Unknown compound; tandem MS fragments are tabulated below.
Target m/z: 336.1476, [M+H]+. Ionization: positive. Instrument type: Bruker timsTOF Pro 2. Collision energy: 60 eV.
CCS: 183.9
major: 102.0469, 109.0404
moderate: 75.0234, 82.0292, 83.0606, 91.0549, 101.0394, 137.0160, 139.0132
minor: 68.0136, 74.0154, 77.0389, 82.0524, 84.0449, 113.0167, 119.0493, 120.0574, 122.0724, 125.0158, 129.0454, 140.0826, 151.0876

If [M+H]+ is correct, the neutral compound is 336.1476 - 1.0073 = 335.1403 Da.
Accurate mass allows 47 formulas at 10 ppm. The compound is C17H22ClN3O2 (+0.8 ppm, 8 rings plus double bonds).
So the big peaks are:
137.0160 C8H6Cl+, loss of C9H17N3O2
109.0404 C5H5N2O+, loss of C12H18ClNO
102.0469 C8H6+, loss of C9H17ClN3O2
101.0394 C8H5+, loss of C9H18ClN3O2
91.0549 C7H7+, loss of C10H16ClN3O2; benzyl/tropylium
83.0606 C4H7N2+, loss of C13H16ClNO2
82.0292 C4H4NO+, loss of C13H19ClN2O
77.0389 C6H5+, loss of C11H18ClN3O2; phenyl
75.0234 C6H3+, loss of C11H20ClN3O2
Candidate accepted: O=C(c1cn(C(C)C)nc1C)N(C)C(CO)c1ccc(Cl)cc1, C17H22ClN3O2.
